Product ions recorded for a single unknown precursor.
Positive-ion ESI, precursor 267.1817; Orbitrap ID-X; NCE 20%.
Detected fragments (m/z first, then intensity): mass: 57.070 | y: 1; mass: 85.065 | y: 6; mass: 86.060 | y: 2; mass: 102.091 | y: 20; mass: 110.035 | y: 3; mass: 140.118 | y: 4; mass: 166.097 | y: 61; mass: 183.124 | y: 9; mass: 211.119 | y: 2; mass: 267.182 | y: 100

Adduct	[M+H]+
Formula	C13H22N4O2
Smiles	CC(C)Cn1cc(NC(=O)NC2(C)CCOC2)cn1
Name	1-(3-methyloxolan-3-yl)-3-[1-(2-methylpropyl)-1H-pyrazol-4-yl]urea
